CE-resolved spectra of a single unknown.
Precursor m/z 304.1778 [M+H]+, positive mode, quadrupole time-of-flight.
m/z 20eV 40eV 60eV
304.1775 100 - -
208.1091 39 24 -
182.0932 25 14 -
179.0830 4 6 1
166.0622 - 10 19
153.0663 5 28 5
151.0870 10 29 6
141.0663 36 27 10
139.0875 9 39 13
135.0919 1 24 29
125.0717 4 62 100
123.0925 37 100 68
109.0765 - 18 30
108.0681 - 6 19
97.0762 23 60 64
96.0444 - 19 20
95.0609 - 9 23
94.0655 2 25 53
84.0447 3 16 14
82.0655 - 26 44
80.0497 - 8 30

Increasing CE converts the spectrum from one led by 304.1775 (C15H22N5O2+) to one led by 125.0717 (C6H9N2O+).
- Assign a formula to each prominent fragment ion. 208.1091 C10H14N3O2+; 182.0932 C8H12N3O2+; 166.0622 C7H8N3O2+; 153.0663 C7H9N2O2+; 141.0663 C6H9N2O2+; 135.0919 C8H11N2+; 125.0717 C6H9N2O+; 123.0925 C7H11N2+
- Neutral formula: C15H21N5O2
- Annotated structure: Cc1cc(C)n(C2CN(Cc3cc(=O)n(C)c(=O)n3C)C2)n1
